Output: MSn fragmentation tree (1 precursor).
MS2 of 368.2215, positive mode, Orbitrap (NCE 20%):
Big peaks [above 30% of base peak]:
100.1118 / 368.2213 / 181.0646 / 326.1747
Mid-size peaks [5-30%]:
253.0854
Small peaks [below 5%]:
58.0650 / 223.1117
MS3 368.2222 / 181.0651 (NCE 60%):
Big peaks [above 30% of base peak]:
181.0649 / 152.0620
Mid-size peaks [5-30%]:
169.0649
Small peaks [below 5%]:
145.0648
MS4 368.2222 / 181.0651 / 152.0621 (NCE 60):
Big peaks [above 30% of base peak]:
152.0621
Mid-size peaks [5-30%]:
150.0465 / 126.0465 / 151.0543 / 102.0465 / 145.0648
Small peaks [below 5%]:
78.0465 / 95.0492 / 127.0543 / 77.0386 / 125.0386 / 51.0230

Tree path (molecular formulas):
C23H30NO3+, minus C10H21NO2 gives C13H9O+, minus CHO gives C12H8+
ADDUCT: [M]+
FORMULA: C23H30NO3+
CLASS: Organoheterocyclic compounds > Benzopyrans > 1-benzopyrans
SMILES: CC(C)[N+](C)(CCOC(=O)C1c2ccccc2Oc2ccccc21)C(C)C
NAME: propantheline
